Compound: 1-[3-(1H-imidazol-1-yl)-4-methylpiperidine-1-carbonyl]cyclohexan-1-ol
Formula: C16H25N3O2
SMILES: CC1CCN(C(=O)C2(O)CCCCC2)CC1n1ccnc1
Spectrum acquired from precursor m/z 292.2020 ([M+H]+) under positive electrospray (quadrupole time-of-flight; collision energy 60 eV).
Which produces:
strong (>30%): 81.0706 [C6H9+] 98.0970 [C6H12N+]
medium (5-30%): 69.0456 [C3H5N2+] 69.0708 [C5H9+] 77.0394 [C6H5+] 79.0549 [C6H7+] 99.0811 [C6H11O+]
weak (<5%): 68.0503 [C4H6N+] 70.0658 [C4H8N+] 82.0664 [C5H8N+] 96.0455 [C5H6NO+] 96.0816 [C6H10N+]
